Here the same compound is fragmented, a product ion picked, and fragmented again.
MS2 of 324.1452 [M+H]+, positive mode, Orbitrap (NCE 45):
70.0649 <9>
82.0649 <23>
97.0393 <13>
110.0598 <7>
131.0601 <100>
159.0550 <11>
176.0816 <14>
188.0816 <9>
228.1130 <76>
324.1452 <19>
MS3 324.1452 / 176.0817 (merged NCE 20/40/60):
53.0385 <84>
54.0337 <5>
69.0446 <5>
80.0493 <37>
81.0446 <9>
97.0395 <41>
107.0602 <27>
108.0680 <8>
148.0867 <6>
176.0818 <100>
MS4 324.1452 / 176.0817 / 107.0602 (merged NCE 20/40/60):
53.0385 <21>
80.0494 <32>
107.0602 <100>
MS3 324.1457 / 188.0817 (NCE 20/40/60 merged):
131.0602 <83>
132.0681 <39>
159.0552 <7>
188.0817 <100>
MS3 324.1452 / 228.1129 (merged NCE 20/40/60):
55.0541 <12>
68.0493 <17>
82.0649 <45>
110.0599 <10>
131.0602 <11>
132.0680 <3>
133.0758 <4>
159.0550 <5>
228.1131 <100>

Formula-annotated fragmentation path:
C17H18N5O2+, minus C8H8N2O gives C9H10N3O+, minus C3H3NO gives C6H7N2+
C17H18N5O2+, minus C7H8N2O gives C10H10N3O+
C17H18N5O2+, minus C4H4N2O gives C13H14N3O+
FORMULA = C17H17N5O2
SMILES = O=C(Cn1cnc2ccccc21)N1CCC(Oc2cnccn2)C1
